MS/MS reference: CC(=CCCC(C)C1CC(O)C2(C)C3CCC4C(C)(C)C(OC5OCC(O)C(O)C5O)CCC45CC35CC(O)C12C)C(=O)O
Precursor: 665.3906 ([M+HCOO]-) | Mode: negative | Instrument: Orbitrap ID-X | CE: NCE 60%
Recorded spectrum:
55.019; 5 / 57.034; 5 /
59.013; 100 / 71.014; 24 /
73.029; 8 / 83.013; 10 /
85.029; 23 / 86.001; 14 /
87.008; 2 / 101.024; 35 /
131.035; 12
